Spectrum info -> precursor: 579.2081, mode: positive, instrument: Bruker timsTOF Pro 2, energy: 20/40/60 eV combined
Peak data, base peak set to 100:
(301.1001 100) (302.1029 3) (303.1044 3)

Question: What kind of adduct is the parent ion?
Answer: [2M+Na]+
Question: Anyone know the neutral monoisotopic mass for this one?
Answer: 278.1089
Question: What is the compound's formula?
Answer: C14H18N2O2S
